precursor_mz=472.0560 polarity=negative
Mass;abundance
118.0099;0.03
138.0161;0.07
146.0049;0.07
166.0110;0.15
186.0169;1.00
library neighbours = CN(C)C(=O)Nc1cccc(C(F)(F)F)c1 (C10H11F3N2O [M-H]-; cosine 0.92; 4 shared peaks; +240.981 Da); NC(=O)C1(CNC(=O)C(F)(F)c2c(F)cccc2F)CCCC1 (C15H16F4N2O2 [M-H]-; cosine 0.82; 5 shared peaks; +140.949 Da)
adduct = [M-H]-
neutral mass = 473.0633
formula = C20H13F6N3O2S
fragments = 186.0169 C8H3F3NO-; 166.0110 C8H2F2NO-; 146.0049 C8HFNO-
class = Benzoic acids and derivatives
groups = amide, nitrile, thioether, benzene ring, trifluoromethyl
smiles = c1(C(F)(F)F)ccc(C#N)cc1OCC(C)(C#N)NC(=O)c1ccc(SC(F)(F)F)cc1
name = Monepantel
instrument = Orbitrap ID-X
collision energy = NCE 15/20/60 merged
